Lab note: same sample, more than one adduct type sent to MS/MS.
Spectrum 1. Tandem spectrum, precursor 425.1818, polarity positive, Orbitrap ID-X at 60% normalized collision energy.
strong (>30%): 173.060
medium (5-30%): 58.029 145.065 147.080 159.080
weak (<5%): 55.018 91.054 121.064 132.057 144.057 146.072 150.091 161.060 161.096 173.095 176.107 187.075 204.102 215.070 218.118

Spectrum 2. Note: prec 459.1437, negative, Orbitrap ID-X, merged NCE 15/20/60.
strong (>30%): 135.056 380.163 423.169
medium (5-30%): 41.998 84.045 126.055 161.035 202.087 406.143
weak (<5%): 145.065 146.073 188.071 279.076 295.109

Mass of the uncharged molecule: 424.1745 from 425.1818 as [M+H]+, 424.1743 from 459.1437 as [M+Cl]-.
formula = C22H24N4O5
fragments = from the [M+Cl]- precursor, 423.169 C22H23N4O5-, 380.163 C21H22N3O4-, 161.035 C8H5N2O2-, 135.056 C7H7N2O-, 84.045 C4H6NO-
smiles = COc1ccc(C2C(C(=O)Nc3cccc(C(=O)NC(N)=O)c3)CCC(=O)N2C)cc1
